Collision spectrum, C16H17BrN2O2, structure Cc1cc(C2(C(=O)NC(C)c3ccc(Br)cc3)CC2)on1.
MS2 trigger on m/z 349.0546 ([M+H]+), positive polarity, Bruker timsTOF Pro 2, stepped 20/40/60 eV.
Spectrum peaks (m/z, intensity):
> 30 %: 104.063 [C8H8+]; 167.082 [C8H11N2O2+]; 182.981 [C8H8Br+]. 5–30 %: 78.047 [C6H6+]; 82.029 [C4H4NO+]; 103.055 [C8H7+]; 150.056 [C8H8NO2+]. ≤ 5 %: 349.055 [C16H18BrN2O2+].
CCS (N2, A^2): 175.8
